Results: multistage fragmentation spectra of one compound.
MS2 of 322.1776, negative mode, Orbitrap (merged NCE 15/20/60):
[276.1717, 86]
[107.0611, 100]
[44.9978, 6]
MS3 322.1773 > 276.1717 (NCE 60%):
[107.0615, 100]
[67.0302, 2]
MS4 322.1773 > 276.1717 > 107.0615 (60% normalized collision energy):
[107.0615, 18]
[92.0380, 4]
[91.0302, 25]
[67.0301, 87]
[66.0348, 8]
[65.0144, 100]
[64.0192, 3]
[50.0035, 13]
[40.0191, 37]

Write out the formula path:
C16H24N3O4- -(CH2O2)-> C15H22N3O2- -(C9H15NO2)-> C6H7N2-
adduct: [M+HCOO]-
formula: C15H23N3O2
smiles: Cc1cc(NC(=O)NC2CC(C)(C)OC2(C)C)ccn1
